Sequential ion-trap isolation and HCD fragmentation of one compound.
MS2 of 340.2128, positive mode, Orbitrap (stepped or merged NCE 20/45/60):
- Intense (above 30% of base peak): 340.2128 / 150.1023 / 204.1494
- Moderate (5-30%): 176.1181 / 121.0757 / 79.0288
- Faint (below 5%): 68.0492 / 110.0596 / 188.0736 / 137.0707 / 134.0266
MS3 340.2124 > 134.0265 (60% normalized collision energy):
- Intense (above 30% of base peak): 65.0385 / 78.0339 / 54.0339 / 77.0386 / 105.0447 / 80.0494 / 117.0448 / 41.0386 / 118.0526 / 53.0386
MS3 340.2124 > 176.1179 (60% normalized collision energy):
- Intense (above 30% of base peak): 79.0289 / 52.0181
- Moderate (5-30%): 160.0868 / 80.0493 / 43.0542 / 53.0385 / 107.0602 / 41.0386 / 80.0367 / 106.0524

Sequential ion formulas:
C19H26N5O+ -(C9H12N2O)-> C10H14N3+
Question: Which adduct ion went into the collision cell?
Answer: [M+H]+
Question: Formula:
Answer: C19H25N5O
Question: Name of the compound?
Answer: 4-(3-{[(6-cyclopropylpyridazin-3-yl)oxy]methyl}pyrrolidin-1-yl)-2-(propan-2-yl)pyrimidine
Question: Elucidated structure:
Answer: CC(C)c1nccc(N2CCC(COc3ccc(C4CC4)nn3)C2)n1
